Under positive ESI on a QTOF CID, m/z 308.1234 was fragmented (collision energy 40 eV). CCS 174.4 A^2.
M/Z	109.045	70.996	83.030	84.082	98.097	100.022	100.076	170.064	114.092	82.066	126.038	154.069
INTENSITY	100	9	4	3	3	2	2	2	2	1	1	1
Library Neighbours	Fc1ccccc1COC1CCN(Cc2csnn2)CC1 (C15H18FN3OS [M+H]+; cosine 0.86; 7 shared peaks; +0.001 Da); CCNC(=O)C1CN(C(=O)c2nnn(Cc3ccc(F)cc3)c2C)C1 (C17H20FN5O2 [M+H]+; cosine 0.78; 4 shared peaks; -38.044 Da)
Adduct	[M+H]+
Neutral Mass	307.1155
Candidate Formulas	C10H21F3NO4P (+0.3 ppm), C15H18FN3OS (+2.2 ppm), C8H15F2N9S (+7.2 ppm); 37 CHNOPSFCl formulas within 10 ppm
Formula	C15H18FN3OS
Fragments	109.045 C7H6F+, 98.097 C6H12N+, 84.082 C5H10N+
Diagnostic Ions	109.045 = fluorobenzyl, 84.082 = tetrahydropyridinium (piperidine type)
Smiles	Fc1ccc(COC2CCN(Cc3csnn3)CC2)cc1
